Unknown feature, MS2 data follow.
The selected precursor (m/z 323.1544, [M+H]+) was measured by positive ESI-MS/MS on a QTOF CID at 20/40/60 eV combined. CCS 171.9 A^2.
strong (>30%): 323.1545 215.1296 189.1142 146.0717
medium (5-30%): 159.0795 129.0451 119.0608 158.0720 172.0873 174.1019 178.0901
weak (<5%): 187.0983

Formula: C15H22N4O2S
Smiles: CCS(=O)(=O)CC(C)N(C)Cc1nc(N)c2ccccc2n1
